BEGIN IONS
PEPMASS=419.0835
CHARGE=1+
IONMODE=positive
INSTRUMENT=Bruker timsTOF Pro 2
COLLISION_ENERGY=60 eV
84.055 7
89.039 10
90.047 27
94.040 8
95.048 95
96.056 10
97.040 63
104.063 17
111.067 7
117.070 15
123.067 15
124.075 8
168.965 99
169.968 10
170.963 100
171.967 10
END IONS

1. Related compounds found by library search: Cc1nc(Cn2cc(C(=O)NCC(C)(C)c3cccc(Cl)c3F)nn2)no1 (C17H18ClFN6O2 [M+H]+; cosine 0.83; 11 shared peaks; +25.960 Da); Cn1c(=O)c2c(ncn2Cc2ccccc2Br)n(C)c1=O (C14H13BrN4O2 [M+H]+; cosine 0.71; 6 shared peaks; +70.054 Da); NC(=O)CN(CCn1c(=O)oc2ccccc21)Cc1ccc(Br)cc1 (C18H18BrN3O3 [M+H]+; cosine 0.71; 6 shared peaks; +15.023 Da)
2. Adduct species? [M+H]+
3. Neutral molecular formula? C17H19BrN6O2
4. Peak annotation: 123.067 C5H7N4+, 117.070 C9H9+, 111.067 C4H7N4+, 97.040 C4H5N2O+, 94.040 C4H4N3+, 84.055 C3H6N3+
5. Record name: N-[2-(3-bromophenyl)-2-methylpropyl]-1-[(5-methyl-1,2,4-oxadiazol-3-yl)methyl]-1H-1,2,3-triazole-4-carboxamide
6. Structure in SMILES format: Cc1nc(Cn2cc(C(=O)NCC(C)(C)c3cccc(Br)c3)nn2)no1
